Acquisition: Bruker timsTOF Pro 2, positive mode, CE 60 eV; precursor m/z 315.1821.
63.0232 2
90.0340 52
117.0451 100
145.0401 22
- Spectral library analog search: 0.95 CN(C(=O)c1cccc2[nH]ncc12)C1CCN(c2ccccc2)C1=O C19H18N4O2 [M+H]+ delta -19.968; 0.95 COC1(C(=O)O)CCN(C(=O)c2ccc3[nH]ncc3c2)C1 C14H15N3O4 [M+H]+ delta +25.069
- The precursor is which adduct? [M+H]+
- Calculate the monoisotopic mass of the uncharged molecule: 314.1743
- Formulas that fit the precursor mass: C17H22N4O2 (+1.7 ppm), C16H26O6 (+6.0 ppm), C15H21F3N4 (+9.5 ppm); 28 CHNOPSFCl formulas within 10 ppm
- Predicted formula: C17H22N4O2
- Precursor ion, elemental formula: C17H23N4O2+
- Fragment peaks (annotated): 145.0401 C8H5N2O+, 117.0451 C7H5N2+, 90.0340 C6H4N+
- Translate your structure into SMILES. c1(C(=O)N2CCC(C(=O)NCCC)CC2)cccc2[nH]ncc12
